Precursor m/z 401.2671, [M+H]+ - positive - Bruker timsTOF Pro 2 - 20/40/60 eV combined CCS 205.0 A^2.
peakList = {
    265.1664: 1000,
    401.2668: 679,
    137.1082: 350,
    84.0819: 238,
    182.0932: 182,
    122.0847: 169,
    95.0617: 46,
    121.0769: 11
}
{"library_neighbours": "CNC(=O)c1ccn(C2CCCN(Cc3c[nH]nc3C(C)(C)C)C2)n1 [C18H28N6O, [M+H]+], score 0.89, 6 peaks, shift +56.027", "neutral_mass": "400.2587", "formula": "C21H32N6O2", "fragments": "265.1664 C13H21N4O2+, 137.1082 C8H13N2+, 84.0819 C5H10N+", "rdbe": "9", "groups": "tertiary amine, piperidine, morpholine, pyrazole", "smiles": "CC(C)(C)c1n[nH]cc1CN1CCCC(n2ncc(N3CCOCC3)cc2=O)C1"}
